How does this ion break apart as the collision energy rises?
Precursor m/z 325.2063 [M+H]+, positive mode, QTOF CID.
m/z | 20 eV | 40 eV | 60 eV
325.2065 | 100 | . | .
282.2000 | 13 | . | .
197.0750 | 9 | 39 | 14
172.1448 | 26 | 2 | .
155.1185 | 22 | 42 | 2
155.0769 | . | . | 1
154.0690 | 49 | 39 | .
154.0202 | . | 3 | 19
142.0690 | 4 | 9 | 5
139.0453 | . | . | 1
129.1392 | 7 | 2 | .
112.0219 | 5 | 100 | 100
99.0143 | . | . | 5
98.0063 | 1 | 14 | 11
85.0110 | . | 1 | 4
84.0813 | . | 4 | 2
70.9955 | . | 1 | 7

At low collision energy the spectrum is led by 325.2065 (C16H29N4OS+); at high energy, 112.0219 (C5H6NS+) takes over.
Q: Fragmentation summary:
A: 197.0750 C9H13N2OS+; 172.1448 C8H18N3O+; 155.1185 C8H15N2O+; 154.0690 C8H12NS+; 154.0202 C6H6N2OS+; 112.0219 C5H6NS+; 98.0063 C4H4NS+
Q: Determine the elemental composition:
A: C16H28N4OS
Q: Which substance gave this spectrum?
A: 3-[(dimethylamino)methyl]-N-{[2-(2-methylpropyl)-1,3-thiazol-5-yl]methyl}pyrrolidine-1-carboxamide
Q: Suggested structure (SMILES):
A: CC(C)Cc1ncc(CNC(=O)N2CCC(CN(C)C)C2)s1
